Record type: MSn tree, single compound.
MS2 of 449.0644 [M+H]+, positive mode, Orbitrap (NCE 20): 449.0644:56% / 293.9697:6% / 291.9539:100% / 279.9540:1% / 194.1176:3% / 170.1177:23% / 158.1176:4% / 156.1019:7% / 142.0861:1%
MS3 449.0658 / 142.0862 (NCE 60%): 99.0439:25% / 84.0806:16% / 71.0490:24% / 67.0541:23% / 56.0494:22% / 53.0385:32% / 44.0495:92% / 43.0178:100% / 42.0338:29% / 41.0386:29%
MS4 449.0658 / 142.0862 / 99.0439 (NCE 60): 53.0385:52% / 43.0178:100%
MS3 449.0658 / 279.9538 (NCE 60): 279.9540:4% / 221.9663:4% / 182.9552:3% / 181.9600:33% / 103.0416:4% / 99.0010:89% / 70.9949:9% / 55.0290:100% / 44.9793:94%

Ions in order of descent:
C19H22BrN4O2S+, minus C12H10BrN3S gives C7H12NO2+, minus C2H5N gives C5H7O2+
C19H22BrN4O2S+, minus C9H15NO2 gives C10H7BrN3S+
Identify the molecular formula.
C19H21BrN4O2S
Structure, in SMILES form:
CCOC(=O)C1CCCN(Cc2cn3c(-c4ccc(Br)cc4)nnc3s2)C1
